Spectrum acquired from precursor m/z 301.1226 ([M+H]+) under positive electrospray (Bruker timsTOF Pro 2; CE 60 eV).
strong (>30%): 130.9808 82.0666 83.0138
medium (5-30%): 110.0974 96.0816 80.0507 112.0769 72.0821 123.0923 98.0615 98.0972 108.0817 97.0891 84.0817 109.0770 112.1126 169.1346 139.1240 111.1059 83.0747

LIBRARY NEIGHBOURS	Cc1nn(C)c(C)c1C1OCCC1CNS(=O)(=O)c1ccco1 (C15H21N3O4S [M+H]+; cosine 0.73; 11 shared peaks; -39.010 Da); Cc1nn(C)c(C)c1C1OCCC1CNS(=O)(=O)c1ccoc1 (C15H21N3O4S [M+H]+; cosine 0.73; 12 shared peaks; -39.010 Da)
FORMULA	C13H20N2O4S
NAME	(4aS,8aR)-6-ethyl-4-(furan-2-sulfonyl)-octahydro-2H-pyrido[4,3-b][1,4]oxazine
SMILES	CCN1CCC2OCCN(S(=O)(=O)c3ccco3)C2C1
